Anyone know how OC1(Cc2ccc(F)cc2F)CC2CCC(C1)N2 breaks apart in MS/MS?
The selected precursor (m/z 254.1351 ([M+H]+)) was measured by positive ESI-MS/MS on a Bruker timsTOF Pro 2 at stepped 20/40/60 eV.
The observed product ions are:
- +++ 30-100%: 127.0358 / 254.1356
- + 0-5%: 77.0385 / 79.0542 / 82.0650 / 84.0808 / 94.0654 / 101.0202 / 107.0297 / 141.0151 / 153.0513
